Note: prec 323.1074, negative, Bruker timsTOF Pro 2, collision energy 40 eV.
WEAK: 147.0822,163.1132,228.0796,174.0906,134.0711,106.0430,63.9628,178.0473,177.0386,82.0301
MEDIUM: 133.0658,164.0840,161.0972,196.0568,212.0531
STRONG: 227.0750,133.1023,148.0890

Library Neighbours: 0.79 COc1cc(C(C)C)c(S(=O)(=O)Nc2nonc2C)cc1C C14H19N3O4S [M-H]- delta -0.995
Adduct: [M-H]-
Candidate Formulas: C15H20N2O4S (+0.9 ppm), C14H18FN4O2P (-1.4 ppm), C10H21ClN6O2S (+3.6 ppm), C15H23ClF2OS (+6.3 ppm), C15H20F4OS (-7.5 ppm); 60 CHNOPSFCl formulas within 10 ppm
Formula: C15H20N2O4S
Smiles: COc1cc(C(C)C)c(S(=O)(=O)Nc2nocc2C)cc1C
Name: 4-methoxy-5-methyl-N-(4-methyl-1,2-oxazol-3-yl)-2-(propan-2-yl)benzene-1-sulfonamide
